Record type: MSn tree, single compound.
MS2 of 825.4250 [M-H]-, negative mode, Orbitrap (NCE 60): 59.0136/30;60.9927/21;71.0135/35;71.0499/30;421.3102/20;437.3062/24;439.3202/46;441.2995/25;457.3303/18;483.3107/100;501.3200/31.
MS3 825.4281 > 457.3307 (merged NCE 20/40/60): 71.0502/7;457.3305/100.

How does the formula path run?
C42H65O16- -(C13H20O12)-> C29H45O4-
Which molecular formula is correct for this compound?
C42H66O16
Structure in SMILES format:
CC1CCC2(C(=O)OC3OC(COC4OC(CO)C(O)C(O)C4O)C(O)C(O)C3O)CCC3(C)C(=CCC4C5(C)CCC(O)C(C)(C(=O)O)C5CCC43C)C2C1(C)O
